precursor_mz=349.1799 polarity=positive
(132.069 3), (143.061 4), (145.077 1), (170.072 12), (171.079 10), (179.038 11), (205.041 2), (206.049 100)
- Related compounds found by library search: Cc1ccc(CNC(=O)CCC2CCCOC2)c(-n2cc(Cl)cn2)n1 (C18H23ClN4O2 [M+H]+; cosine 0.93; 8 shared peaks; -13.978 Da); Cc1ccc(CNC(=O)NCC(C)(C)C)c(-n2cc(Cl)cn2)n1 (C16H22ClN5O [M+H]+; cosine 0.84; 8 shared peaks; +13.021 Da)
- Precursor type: [M+H]+
- Which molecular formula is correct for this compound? C18H25ClN4O
- Exercise: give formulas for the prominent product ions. 206.049 C10H9ClN3+; 170.072 C10H8N3+; 143.061 C9H7N2+; 132.069 C8H8N2+
- Number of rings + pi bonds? 8
- Please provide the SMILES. Cc1ccc(CNC2CC(C)(C)OC2(C)C)c(-n2cc(Cl)cn2)n1
- Instrument: Bruker timsTOF Pro 2
- Collision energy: 40 eV
